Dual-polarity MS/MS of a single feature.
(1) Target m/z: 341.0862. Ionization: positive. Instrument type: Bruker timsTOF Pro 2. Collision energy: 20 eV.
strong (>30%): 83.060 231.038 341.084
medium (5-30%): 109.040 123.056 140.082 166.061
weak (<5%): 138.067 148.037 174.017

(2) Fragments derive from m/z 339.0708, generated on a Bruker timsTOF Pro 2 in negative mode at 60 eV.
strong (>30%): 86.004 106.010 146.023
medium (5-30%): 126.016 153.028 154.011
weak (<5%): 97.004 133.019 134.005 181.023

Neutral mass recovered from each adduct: 340.0789 from 341.0862 as [M+H]+, 340.0781 from 339.0708 as [M-H]-.
1. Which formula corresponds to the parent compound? C14H11F3N4O3
2. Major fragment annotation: from the [M+H]+ precursor, 231.038 C9H6F3N2O2+, 166.061 C7H8N3O2+, 140.082 C6H10N3O+, 123.056 C6H7N2O+, 83.060 C4H7N2+
3. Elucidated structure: O=C(NCc1nc(C2CC2)no1)C(=O)Nc1ccc(F)c(F)c1F
